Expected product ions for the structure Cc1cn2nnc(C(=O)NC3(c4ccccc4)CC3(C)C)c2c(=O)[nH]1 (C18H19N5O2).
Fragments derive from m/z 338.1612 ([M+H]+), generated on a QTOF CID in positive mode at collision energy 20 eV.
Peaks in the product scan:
|mass|Int.|Annotation|
|---:|---:|---:|
|338.163|67|C18H20N5O2+|
|310.156|87||
|282.099|45|C14H12N5O2+|
|268.109|90||
|267.101|47||
|254.093|68||
|227.083|40||
|226.099|48||
|199.088|100||
|194.067|56|C7H8N5O2+|
|162.128|98|C11H16N+|
|138.066|39||
